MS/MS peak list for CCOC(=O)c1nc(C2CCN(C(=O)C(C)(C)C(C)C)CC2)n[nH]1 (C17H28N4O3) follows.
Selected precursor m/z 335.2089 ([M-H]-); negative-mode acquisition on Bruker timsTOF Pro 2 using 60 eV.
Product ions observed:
94.0413[15]
121.0504[2]
138.0303[11]
149.0828[12]
166.0622[100]
179.0703[2]
180.0770[4]
193.0728[10]
221.1049[64]
